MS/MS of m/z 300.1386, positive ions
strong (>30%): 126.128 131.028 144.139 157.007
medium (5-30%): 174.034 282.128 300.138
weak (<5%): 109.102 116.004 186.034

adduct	[M+H]+
candidate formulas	C11H26NO4PS (-2.3 ppm), C18H18FNO2 (-2.8 ppm), C13H21N3O3S (+3.2 ppm), C11H18FN7S (-5.1 ppm), C13H24ClF2NS (+9.1 ppm); 30 CHNOPSFCl formulas within 10 ppm
formula	C13H21N3O3S
smiles	COc1cnc(NC(=O)NCC(O)C2CCCCC2)s1
instrument	Bruker timsTOF Pro 2
collision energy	20 eV
